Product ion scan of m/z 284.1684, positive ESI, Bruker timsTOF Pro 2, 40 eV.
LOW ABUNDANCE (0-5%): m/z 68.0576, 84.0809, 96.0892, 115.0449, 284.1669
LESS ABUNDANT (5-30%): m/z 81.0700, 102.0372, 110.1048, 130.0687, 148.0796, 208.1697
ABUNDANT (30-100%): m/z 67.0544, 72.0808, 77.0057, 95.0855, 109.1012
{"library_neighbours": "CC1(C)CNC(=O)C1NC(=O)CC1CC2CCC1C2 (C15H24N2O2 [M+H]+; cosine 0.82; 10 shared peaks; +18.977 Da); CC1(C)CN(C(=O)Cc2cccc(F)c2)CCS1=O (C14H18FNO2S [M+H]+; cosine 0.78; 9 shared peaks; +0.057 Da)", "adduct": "[M+H]+", "candidate_formulas": "C15H25NO2S (+1.8 ppm), C12H26FNO3S (-2.2 ppm), C10H26ClN5S (+4.9 ppm), C12H24ClF2N3 (-5.5 ppm), C15H22FNO3 (+9.7 ppm); 12 CHNOPSFCl formulas within 10 ppm", "formula": "C15H25NO2S", "fragments": "208.1697 C13H22NO+; 148.0796 C6H14NOS+; 130.0687 C6H12NS+; 109.1012 C8H13+; 95.0855 C7H11+; 77.0057 C2H5OS+; 72.0808 C4H10N+; 67.0544 C5H7+", "smiles": "CC1(C)CN(C(=O)CC2CC3CCC2C3)CCS1=O", "name": "4-(2-{bicyclo[2.2.1]heptan-2-yl}acetyl)-2,2-dimethyl-1lambda4-thiomorpholin-1-one"}
